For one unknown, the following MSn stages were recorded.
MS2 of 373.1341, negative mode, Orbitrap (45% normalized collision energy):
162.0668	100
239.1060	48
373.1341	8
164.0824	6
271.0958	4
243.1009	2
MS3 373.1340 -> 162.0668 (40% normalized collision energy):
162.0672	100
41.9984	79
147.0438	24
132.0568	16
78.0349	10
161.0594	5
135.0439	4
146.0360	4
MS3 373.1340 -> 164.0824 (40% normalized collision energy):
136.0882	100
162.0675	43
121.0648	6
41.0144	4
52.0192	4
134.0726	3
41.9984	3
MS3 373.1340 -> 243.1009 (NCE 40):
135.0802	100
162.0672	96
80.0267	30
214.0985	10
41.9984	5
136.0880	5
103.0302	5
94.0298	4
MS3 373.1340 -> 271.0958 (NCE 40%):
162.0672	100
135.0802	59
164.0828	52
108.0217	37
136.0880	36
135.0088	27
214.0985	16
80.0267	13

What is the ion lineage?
C18H21N4O3S- -(C10H13NO2S)-> C8H8N3O-
C18H21N4O3S- -(C10H11NO2S)-> C8H10N3O-
By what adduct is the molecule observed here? [M-H]-
Molecular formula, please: C18H22N4O3S
Proposed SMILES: Cc1c(NC(=O)c2ccc(S(=O)(=O)N3CCCC3)cc2)n[nH]c1C1CC1
